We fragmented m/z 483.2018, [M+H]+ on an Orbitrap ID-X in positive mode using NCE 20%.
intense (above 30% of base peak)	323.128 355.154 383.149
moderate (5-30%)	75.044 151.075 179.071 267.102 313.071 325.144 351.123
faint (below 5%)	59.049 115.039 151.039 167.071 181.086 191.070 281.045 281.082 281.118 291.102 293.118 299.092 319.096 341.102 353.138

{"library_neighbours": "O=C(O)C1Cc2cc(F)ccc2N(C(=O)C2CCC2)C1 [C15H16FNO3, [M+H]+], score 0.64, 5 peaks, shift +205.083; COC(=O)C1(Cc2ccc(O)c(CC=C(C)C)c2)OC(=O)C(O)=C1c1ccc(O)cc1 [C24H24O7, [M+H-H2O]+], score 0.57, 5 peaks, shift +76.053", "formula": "C27H30O8", "precursor_ion": "C27H31O8+", "rdbe": "13", "class": "Tannins / Hydrolyzable tannins", "np_class": "Shikimates and Phenylpropanoids > Lignans > Dibenzocyclooctadienes lignans", "name": "Heteroclitin D", "smiles": "CC=C(C)C(=O)OC1c2cc3c(c4c2C2(CO4)C(=O)C(OC)=C(OC)C=C2CC(C)C1C)OCO3", "main_family": "Schisandraceae"}
